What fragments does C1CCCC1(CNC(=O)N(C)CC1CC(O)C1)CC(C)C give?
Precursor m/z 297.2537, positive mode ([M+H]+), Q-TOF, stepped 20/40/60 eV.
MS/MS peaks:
67.0547  9 = C5H7+
83.0859  3 = C6H11+
98.0971  24 = C6H12N+
116.1079  100 = C6H14NO+
279.2436  6 = C17H31N2O+
297.2541  42 = C17H33N2O2+
